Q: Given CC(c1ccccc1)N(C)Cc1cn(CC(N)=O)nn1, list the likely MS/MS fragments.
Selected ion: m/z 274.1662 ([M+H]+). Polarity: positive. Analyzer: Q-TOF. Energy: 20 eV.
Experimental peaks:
83.0608 22
97.0767 35
105.0704 72
111.0567 4
113.0716 3
127.0624 2
170.1046 100
274.1657 4
Ion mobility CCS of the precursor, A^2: 166.3
